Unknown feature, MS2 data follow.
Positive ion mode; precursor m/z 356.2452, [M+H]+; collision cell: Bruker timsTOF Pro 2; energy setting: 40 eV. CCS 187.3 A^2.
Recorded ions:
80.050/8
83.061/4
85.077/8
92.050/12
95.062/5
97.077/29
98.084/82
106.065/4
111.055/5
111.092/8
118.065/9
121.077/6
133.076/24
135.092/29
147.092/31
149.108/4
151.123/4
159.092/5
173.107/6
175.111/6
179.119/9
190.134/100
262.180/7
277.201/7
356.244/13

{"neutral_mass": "355.2372", "precursor_ion": "C20H30N5O+", "formula": "C20H29N5O", "rdbe": "9", "groups": "tertiary amine, pyridine, piperazine, pyrazole", "smiles": "Cn1nccc1C1OCCCC1CN1CCN(Cc2ccccn2)CC1"}
